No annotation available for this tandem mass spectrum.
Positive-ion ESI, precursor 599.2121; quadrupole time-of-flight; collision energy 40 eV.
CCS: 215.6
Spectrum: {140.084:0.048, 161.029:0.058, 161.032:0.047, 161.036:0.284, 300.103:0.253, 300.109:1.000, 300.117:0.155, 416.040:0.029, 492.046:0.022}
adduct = [2M+H]+
formula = C14H13N5O3
smiles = O=C1CCC(c2noc(-c3cccc4[nH]c(=O)[nH]c34)n2)CN1
